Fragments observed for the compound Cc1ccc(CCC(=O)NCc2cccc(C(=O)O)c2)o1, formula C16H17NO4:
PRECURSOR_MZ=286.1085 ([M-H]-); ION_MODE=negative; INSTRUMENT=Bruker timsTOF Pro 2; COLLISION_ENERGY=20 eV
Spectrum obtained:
187.064/1000;286.109/989;109.066/384;148.076/76;151.063/34;96.009/25;132.043/25;160.040/22
